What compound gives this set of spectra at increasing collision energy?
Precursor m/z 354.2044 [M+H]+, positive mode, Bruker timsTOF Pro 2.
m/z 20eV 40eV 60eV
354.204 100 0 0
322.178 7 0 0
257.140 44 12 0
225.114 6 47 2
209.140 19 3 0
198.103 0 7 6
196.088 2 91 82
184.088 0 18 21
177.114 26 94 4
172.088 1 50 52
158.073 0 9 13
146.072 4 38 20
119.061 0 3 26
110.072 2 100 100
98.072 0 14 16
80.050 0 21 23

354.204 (C18H24N7O+) is most intense at low collision energy but is overtaken by 110.072 (C5H8N3+) at high collision energy.
{"formula": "C18H23N7O", "smiles": "c1cncc(-c2c[nH]c(C3CC(OC)CN3Cc3nnc(C)n3C)n2)c1"}
